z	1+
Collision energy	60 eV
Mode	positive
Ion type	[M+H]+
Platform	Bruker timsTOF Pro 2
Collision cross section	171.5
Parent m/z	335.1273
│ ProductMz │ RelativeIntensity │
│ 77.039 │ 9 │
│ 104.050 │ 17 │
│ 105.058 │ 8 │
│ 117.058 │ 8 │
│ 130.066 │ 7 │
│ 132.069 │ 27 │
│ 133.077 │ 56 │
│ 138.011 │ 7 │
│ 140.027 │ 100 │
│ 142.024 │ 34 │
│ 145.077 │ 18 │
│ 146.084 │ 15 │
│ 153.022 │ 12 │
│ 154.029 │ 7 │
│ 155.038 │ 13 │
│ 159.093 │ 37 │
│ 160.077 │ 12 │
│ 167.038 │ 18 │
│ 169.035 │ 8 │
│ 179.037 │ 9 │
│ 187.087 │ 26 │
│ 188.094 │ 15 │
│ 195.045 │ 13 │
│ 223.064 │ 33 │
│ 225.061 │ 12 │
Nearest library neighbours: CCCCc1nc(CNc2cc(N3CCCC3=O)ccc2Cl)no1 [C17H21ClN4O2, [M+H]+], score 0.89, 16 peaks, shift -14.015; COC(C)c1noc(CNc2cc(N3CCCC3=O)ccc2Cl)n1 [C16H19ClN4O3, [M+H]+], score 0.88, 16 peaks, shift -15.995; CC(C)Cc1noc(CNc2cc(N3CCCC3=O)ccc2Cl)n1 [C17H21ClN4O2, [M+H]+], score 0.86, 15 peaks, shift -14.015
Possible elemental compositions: C16H19ClN4O2 (+1.1 ppm), C14H23O7P (+5.6 ppm), C10H24Cl2N4O4 (+7.7 ppm); 76 CHNOPSFCl formulas within 10 ppm
Identify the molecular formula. C16H19ClN4O2
Can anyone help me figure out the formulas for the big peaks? 223.064 C11H12ClN2O+; 187.087 C11H11N2O+; 167.038 C8H8ClN2+; 145.077 C9H9N2+; 140.027 C7H7ClN+; 133.077 C8H9N2+; 132.069 C8H8N2+; 104.050 C7H6N+
Putative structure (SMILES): CCCc1noc(CNc2cc(N3CCCC3=O)ccc2Cl)n1
